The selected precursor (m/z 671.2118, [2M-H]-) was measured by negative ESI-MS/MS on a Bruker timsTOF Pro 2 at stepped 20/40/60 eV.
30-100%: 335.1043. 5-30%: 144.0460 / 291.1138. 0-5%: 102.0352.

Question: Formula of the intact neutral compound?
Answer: C19H16N2O4
Question: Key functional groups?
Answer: carboxylic acid; amide; benzene ring
Question: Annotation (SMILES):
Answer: c1(C(=O)NC(C)c2ncc(-c3ccccc3)o2)cccc(C(=O)O)c1
